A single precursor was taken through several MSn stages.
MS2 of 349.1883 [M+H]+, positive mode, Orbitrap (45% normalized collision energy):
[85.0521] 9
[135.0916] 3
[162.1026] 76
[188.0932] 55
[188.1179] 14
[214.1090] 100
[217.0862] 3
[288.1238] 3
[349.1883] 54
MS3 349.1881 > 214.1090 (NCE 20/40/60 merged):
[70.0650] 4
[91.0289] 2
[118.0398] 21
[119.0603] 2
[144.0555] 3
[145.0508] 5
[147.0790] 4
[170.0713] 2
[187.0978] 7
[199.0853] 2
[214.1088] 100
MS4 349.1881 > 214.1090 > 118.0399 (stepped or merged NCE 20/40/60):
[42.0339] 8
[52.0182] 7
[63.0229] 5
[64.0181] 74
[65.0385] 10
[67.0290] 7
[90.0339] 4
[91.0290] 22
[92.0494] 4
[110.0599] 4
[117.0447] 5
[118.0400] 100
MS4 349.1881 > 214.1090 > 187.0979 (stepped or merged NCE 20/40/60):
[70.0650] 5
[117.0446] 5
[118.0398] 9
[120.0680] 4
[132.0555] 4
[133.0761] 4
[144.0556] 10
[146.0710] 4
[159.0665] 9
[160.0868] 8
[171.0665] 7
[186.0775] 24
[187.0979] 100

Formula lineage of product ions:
C18H21N8+ -(C7H9N3)-> C11H12N5+ -(C5H8N2)-> C6H4N3+
C18H21N8+ -(C7H9N3)-> C11H12N5+ -(CHN)-> C10H11N4+
FORMULA	C18H20N8
SMILES	c1cn(-c2cc(N3CCN(c4cc(C5CC5)ncn4)CC3)ncn2)cn1
